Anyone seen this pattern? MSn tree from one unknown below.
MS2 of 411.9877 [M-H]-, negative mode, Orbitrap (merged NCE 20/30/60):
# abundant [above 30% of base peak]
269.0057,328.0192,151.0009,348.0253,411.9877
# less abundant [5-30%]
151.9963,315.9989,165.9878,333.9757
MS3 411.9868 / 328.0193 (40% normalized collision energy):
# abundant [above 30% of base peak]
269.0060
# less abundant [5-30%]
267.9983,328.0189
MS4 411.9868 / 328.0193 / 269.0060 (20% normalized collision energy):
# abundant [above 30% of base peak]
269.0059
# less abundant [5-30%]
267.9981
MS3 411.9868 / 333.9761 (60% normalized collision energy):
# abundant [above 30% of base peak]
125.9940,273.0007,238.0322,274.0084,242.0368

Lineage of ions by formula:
C17H12ClFNO4S2-, minus C2H3FO2 gives C15H9ClNO2S2-
formula	C17H13ClFNO4S2
smiles	COC(=O)c1sc2cccc(F)c2c1S(=O)(=O)Nc1ccc(C)c(Cl)c1
